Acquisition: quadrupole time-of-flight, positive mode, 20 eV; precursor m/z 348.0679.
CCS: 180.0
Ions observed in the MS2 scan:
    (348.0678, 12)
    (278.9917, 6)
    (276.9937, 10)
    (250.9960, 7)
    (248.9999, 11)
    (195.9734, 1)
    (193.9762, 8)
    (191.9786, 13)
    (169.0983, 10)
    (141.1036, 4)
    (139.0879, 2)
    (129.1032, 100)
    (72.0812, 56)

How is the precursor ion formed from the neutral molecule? [M+H]+. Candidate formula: C14H16Cl2FN3O2. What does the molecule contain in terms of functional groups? amide, aniline nitrogen, benzene ring, pyrrolidine, aryl fluoride, aryl chloride. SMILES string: C(Nc1c(F)cc(Cl)cc1Cl)C(=O)NCC(=O)N1CCCC1. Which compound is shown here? 2-[(2,4-dichloro-6-fluorophenyl)amino]-N-[2-oxo-2-(pyrrolidin-1-yl)ethyl]acetamide.
